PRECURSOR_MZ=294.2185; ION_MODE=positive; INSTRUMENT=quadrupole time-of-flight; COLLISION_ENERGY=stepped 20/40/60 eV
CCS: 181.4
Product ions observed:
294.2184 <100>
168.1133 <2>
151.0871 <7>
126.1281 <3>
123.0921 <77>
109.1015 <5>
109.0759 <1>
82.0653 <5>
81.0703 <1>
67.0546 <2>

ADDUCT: [M+H]+
FORMULA: C16H27N3O2
GROUPS: amide; pyrazole
SMILES: CC1(C)OC(C)(C)CC1NC(=O)Cc1c(C)nn(C)c1C
